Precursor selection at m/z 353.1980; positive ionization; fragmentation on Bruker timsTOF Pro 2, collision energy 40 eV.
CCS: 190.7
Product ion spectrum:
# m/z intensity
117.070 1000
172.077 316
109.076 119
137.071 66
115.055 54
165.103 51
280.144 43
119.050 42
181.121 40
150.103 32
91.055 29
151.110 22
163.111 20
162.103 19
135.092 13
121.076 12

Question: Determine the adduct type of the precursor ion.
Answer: [M+H]+
Question: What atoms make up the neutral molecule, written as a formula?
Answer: C20H24N4O2
Question: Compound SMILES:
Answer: Cc1ccc(-c2cnc(CNC3CCOC3c3cn(C)nc3C)o2)cc1
